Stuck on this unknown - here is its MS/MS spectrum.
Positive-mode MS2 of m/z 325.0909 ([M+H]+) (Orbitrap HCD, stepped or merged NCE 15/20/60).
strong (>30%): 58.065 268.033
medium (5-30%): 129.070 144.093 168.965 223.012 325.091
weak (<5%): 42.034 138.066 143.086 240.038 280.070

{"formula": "C15H21BrN2O", "smiles": "CC(C)(N)C(=O)NCC1(Cc2cccc(Br)c2)CC1"}
